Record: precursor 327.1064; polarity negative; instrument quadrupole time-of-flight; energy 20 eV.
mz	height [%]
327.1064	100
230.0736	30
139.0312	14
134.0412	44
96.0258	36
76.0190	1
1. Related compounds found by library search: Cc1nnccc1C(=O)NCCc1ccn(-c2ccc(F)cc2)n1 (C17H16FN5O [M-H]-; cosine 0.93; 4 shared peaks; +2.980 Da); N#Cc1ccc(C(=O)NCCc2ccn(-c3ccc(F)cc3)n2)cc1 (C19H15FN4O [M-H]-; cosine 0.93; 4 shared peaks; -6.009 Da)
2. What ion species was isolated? [M-H]-
3. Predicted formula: C17H14F2N4O
4. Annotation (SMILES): O=C(NCCc1ccn(-c2ccc(F)cc2)n1)c1cncc(F)c1
5. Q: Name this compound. 5-fluoro-N-{2-[1-(4-fluorophenyl)-1H-pyrazol-3-yl]ethyl}pyridine-3-carboxamide
